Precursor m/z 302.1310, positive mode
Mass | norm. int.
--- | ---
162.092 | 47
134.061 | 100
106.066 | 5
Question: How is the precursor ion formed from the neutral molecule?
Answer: [M+H]+
Question: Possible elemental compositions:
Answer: C10H24ClN3O3S (+3.4 ppm), C16H16FN3O2 (+3.5 ppm), C8H20FN5O4S (+5.7 ppm), C9H13F2N9O (+8.7 ppm); 34 CHNOPSFCl formulas within 10 ppm
Question: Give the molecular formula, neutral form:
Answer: C16H16FN3O2
Question: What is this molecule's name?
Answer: 5-fluoro-N-[(2R,3S)-2-(pyridin-4-yl)oxan-3-yl]pyridine-3-carboxamide
Question: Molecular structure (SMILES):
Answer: O=C(NC1CCCOC1c1ccncc1)c1cncc(F)c1
Question: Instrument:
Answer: Bruker timsTOF Pro 2
Question: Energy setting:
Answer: 40 eV
Question: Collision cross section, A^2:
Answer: 172.5
